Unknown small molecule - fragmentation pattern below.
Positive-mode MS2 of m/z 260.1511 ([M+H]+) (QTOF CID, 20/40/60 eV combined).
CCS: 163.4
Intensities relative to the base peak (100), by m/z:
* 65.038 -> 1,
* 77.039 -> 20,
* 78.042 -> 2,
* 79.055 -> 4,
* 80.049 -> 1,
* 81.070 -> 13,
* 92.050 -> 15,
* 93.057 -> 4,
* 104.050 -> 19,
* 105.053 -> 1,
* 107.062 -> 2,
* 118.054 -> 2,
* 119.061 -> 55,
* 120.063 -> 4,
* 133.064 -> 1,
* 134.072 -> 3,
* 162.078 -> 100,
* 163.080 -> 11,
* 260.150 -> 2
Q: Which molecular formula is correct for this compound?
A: C13H17N5O
Q: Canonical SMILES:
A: OC1CCC(Nc2nnnn2-c2ccccc2)CC1
